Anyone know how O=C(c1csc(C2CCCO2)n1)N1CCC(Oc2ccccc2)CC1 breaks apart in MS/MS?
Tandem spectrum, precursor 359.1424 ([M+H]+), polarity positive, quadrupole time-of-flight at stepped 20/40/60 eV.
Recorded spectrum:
-----
(71.0506;0.07) [C4H7O+]
(111.9863;0.03) [C4H2NOS+]
(182.0282;1.00) [C8H8NO2S+]
(200.0388;0.04)
(211.0547;0.11)
(265.1015;0.37) [C13H17N2O2S+]
(359.1432;0.93) [C19H23N2O3S+]
-----
